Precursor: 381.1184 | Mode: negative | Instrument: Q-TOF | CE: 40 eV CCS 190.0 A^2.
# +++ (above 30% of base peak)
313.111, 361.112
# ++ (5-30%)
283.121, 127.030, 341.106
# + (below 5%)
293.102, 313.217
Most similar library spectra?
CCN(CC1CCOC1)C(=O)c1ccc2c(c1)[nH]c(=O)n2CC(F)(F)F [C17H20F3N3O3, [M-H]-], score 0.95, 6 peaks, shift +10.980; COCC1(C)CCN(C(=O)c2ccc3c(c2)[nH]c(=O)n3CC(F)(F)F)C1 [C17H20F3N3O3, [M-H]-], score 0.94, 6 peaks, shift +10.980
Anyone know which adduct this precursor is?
[M-H]-
Top-ranked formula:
C17H17F3N4O3
Major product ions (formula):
361.112 C17H15F2N4O3-; 313.111 C16H14FN4O2-; 127.030 C8H3N2-
What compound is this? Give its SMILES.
O=C(c1ccc2c(c1)[nH]c(=O)n2CC(F)(F)F)N1CCN2C(=O)CCC2C1
